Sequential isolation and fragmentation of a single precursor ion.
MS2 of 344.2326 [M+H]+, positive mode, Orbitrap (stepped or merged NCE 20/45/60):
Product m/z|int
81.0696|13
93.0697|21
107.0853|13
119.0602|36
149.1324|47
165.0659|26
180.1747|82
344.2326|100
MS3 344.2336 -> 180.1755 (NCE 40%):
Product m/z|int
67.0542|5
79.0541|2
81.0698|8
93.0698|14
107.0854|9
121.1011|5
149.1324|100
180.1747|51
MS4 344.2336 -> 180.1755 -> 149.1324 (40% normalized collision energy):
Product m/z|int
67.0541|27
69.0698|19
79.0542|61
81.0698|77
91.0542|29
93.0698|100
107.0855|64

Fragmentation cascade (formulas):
C20H30N3O2+ -(C8H8N2O2)-> C12H22N+ -(CH5N)-> C11H17+
Q: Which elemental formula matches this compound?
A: C20H29N3O2
Q: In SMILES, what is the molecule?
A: CN(CC12CC3CC(CC(C3)C1)C2)C(=O)c1cn[nH]c1C1CCOC1
